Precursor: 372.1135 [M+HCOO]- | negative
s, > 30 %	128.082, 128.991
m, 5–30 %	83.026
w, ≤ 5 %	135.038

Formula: C15H19ClFN3O2
Fragments: 128.991 C6H3ClF-, 128.082 C5H10N3O-
Smiles: O=C(NC1CCNC1)NC1CCOC1c1ccc(Cl)c(F)c1
Instrument: Bruker timsTOF Pro 2
Collision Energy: 40 eV
Ccs: 186.3
